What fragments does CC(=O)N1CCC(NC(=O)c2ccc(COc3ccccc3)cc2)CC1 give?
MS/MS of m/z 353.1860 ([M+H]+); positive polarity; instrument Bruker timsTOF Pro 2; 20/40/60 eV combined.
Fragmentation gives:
mz | I(rel)
84.0810 | 3
89.0388 | 11
90.0466 | 58
118.0416 | 93
124.0761 | 6
183.0810 | 6
211.0759 | 100
353.1869 | 16
